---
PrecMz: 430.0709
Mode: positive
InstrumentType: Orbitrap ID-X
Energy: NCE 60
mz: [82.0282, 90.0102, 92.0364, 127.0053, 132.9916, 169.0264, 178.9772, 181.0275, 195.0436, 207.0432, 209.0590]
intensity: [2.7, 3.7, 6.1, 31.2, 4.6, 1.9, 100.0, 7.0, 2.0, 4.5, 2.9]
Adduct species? [M+H]+
What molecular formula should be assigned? C17H15ClF3N5OS
Annotated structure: O=C(c1ccc(C(F)(F)F)s1)N1CCCN(c2nnc3ccc(Cl)cn23)CC1
Best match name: 1-{6-CHLORO-[1,2,4]TRIAZOLO[4,3-A]PYRIDIN-3-YL}-4-[5-(TRIFLUOROMETHYL)THIOPHENE-2-CARBONYL]-1,4-DIAZEPANE
